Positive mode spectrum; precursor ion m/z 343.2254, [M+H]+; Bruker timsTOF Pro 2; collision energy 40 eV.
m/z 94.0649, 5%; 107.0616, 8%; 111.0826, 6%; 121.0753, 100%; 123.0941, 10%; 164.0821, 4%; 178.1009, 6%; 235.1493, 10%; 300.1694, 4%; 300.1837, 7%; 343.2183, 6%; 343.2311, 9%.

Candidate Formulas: C17H30F4O2 (-0.2 ppm), C20H29F3O (+3.1 ppm), C18H26N6O (+3.8 ppm), C15H30N6OS (-6.0 ppm), C19H31FO4 (-7.3 ppm); 24 CHNOPSFCl formulas within 10 ppm
Formula: C18H26N6O
Precursor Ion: C18H27N6O+
Smiles: CN1CC(NC(=O)CCN(C)c2ccncc2)C(c2cncn2C)C1
